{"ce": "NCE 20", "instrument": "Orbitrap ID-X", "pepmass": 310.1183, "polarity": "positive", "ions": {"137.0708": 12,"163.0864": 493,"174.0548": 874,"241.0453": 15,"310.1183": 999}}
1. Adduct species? [M+H]+
2. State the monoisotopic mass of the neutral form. 309.1113
3. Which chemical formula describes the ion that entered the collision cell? C17H16N3O3+
4. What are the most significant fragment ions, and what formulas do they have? 174.0548 C10H8NO2+; 163.0864 C9H11N2O+
5. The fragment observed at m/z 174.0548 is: C10H8NO2+
6. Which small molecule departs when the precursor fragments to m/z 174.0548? C7H8N2O
7. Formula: C17H15N3O3
8. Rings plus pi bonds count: 12
9. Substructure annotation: imide; benzene ring
10. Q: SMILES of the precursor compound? O=C1c2ccccc2C(=O)N1CCn1nc(C2CC2)ccc1=O
